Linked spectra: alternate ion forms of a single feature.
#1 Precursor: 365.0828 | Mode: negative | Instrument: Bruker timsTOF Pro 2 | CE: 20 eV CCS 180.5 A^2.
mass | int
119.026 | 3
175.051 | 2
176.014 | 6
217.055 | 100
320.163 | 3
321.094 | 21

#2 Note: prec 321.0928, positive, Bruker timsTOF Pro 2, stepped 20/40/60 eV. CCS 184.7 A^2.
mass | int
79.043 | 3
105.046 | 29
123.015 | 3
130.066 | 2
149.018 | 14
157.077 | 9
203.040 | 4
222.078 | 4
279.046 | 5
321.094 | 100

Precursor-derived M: 320.0846 from 365.0828 as [M+HCOO]-, 320.0855 from 321.0928 as [M+H]+.
1. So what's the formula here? C16H12N6S
2. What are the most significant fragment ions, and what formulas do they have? from the [M+HCOO]- precursor, 321.094 C16H13N6S-; 217.055 C10H9N4S-
3. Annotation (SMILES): N#Cc1ccc(Sc2nnc(-c3ccncc3)n2C2CC2)nc1
